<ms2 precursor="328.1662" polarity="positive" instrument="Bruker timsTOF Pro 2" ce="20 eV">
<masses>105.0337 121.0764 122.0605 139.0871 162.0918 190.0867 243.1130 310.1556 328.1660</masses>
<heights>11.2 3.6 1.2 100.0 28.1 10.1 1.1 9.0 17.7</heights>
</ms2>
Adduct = [M+H]+
Formula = C18H21N3O3
Precursor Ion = C18H22N3O3+
Diagnostic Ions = 105.0337 = benzoyl
Rdbe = 10
Smiles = CCC(NC(=O)c1ccccc1)C(=O)NCc1cccc(CO)n1
